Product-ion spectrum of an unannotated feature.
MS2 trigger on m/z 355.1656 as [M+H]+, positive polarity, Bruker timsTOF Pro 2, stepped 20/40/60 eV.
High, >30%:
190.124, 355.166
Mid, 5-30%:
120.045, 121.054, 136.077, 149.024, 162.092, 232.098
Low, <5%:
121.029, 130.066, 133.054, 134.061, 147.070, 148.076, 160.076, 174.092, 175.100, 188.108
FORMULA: C20H22N2O4
SMILES: COc1ccccc1N1CCC(NC(=O)c2cccc3c2OCO3)CC1
